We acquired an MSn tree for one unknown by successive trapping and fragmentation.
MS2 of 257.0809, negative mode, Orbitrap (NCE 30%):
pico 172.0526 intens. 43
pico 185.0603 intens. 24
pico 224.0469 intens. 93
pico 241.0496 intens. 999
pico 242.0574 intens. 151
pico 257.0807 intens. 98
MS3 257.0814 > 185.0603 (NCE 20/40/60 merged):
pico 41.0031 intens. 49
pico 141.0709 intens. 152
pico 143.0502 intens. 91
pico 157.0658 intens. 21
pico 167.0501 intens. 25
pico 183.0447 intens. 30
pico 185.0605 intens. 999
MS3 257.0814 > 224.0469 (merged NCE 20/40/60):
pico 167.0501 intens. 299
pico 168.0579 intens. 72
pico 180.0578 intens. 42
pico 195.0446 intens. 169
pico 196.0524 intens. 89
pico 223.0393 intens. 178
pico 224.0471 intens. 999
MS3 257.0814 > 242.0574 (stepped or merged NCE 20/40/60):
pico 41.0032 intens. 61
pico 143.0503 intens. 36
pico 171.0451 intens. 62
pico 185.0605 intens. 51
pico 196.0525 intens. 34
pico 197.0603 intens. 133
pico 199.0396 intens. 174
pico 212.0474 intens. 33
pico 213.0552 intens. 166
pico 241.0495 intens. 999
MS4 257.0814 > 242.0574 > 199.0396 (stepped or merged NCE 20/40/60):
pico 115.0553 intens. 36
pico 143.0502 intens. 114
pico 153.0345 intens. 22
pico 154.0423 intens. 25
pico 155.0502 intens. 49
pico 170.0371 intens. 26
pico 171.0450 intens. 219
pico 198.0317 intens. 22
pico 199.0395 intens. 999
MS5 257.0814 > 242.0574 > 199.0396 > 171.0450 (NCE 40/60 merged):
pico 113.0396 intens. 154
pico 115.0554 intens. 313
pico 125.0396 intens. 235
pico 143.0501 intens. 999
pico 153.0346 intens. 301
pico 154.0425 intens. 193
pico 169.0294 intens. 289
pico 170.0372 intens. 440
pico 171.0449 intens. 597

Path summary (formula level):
C15H13O4- -(CH5O)-> C14H8O3-
C15H13O4- -(CH3)-> C14H10O4- -(C2H3O)-> C12H7O3- -(CO)-> C11H7O2-
1. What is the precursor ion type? [M-H]-
2. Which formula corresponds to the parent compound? C15H14O4
3. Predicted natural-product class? Shikimates and Phenylpropanoids; Stilbenoids
4. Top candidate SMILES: COc1cc(C=Cc2cc(O)cc(O)c2)ccc1O
5. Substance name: Isorhapontigenin
6. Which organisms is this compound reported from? Picea glauca, Gnetum parvifolium, among others
